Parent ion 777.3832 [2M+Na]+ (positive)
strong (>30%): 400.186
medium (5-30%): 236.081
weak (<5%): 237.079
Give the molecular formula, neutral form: C20H23N7O. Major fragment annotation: 400.186 C20H23N7NaO+, 236.081 C14H10N3O+. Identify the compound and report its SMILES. Cc1ccc(-n2nc(NC(=O)N3CCN(c4cnccn4)CC3)cc2C)cc1. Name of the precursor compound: N-[5-methyl-1-(4-methylphenyl)-1H-pyrazol-3-yl]-4-(pyrazin-2-yl)piperazine-1-carboxamide. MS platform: Bruker timsTOF Pro 2. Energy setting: 40 eV. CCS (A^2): 284.8.
